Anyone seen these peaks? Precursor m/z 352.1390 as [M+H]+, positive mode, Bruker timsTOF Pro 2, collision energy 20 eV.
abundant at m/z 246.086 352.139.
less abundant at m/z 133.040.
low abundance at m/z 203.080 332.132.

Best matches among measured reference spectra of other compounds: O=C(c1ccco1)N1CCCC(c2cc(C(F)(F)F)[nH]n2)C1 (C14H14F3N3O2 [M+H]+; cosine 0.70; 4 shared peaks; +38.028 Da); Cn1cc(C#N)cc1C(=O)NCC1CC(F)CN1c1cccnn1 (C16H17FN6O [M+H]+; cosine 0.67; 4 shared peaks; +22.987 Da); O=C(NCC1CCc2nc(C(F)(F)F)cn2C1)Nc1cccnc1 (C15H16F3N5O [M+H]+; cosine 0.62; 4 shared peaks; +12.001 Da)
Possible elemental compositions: C16H16F3N5O (+2.9 ppm), C10H18FN7O6 (+4.2 ppm), C12H23FN5O2PS (+6.6 ppm), C11H19F2N7O2S (+8.0 ppm); 66 CHNOPSFCl formulas within 10 ppm
Which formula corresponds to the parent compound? C16H16F3N5O
Elemental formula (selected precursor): C16H17F3N5O+
Q: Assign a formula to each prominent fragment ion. 332.132 C16H16F2N5O+, 246.086 C10H11F3N3O+, 133.040 C7H5N2O+
Structure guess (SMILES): Cn1cc(C#N)cc1C(=O)N1CCCC(c2ncc(C(F)(F)F)[nH]2)C1
